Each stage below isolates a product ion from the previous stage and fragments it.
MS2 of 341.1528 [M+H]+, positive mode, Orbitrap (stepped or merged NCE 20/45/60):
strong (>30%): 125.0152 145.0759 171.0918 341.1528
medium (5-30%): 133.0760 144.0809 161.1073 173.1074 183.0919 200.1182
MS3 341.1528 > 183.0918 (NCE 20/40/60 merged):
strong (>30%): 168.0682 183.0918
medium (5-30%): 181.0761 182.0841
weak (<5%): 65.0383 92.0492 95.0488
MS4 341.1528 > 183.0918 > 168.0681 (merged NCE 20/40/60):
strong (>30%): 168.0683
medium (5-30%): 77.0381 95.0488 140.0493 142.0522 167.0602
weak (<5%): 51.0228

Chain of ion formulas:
C19H22ClN4+ -(C7H11ClN2)-> C12H11N2+ -(CH3)-> C11H8N2+
Assigned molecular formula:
C19H21ClN4
Suggested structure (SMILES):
Clc1cccc(CN=C2Nc3ccccc3NC23CCNCC3)c1
Which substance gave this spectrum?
Liproxstatin-1
